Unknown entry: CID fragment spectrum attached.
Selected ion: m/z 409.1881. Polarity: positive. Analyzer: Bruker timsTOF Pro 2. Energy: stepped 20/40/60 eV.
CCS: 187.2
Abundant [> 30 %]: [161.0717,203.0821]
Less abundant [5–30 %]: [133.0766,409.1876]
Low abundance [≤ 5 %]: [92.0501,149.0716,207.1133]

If [M+H]+ is correct, the neutral compound is 409.1881 - 1.0073 = 408.1808 Da.
Candidates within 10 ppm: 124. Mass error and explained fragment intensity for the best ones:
C19H25FN4O5 -0.2 ppm, 100%
C15H24N10O2S +0.9 ppm, 100%
C20H29N2O5P -1.4 ppm, 100%
C22H24N4O4 +2.6 ppm, 100%
Equal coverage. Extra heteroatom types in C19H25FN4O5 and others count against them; C22H24N4O4 stands (+2.6 ppm, RDBE 13).
Consistent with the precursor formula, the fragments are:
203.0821 C11H11N2O2+, loss of C11H14N2O2
161.0717 C9H9N2O+, loss of C13H16N2O3
149.0716 C8H9N2O+, loss of C14H16N2O3
133.0766 C8H9N2+, loss of C14H16N2O4
Which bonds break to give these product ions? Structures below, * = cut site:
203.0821 *C(=O)CCn1c(=O)n(C)c2ccccc21
161.0717 *Cn1c(=O)n(C)c2ccccc21
149.0716 *n1c(=O)n(C)c2ccccc21
The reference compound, CN(C)C(=O)C1CN(C(=O)CCn2c(=O)n(C)c3ccccc32)c2ccccc2O1, has the formula C22H24N4O4.
